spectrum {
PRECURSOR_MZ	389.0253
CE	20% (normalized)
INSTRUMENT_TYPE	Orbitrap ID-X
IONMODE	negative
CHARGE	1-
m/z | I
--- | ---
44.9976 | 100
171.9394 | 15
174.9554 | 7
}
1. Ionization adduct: [M+HCOO]-
2. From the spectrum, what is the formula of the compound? C15H13BrN4O
3. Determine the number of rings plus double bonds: 11
4. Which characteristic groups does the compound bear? nitrile, pyridine, pyrrolidine, aryl bromide
5. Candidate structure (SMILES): N#Cc1cc(N2CCC(Oc3ccncc3Br)C2)ccn1
6. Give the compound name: 4-{3-[(3-bromopyridin-4-yl)oxy]pyrrolidin-1-yl}pyridine-2-carbonitrile
